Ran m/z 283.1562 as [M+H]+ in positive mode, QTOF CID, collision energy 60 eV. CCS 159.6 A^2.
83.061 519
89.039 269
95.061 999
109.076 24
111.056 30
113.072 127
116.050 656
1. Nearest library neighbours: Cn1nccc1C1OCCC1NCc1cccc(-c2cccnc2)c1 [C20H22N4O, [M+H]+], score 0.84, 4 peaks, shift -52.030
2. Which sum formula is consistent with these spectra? C16H18N4O
3. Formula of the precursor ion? C16H19N4O+
4. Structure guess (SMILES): Cn1nccc1C1OCCC1NCc1cccc(C#N)c1
